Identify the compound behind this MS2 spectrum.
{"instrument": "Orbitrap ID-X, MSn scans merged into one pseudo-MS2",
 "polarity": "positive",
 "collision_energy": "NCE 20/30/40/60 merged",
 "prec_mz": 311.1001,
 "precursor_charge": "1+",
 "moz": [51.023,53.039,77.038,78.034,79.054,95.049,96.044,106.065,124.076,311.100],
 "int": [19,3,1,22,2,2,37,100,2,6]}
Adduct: [M+H]+
Formula: C15H13F3N2O2
Groups: carbamate, benzene ring, pyridine, trifluoromethyl
Smiles: O=C(Nc1cccc(C(F)(F)F)c1)OCCc1ccccn1
